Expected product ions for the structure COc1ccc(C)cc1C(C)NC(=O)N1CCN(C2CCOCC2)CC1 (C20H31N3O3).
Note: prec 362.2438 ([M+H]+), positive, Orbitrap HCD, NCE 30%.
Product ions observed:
Major at m/z 171.1489,149.0958.
Moderate at m/z 176.1069,275.1756,203.0813.
Minor at m/z 87.0914.
